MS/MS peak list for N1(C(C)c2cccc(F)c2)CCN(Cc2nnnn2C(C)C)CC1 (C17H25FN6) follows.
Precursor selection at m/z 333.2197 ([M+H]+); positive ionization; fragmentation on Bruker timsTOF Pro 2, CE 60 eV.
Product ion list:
Large [> 30 %]: 103.055 123.061 | Medium [5–30 %]: 70.065 77.039 84.068 99.092 | Small [≤ 5 %]: 95.029 97.045 101.039 102.047 109.045 121.046 164.088
Ion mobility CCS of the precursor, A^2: 177.8
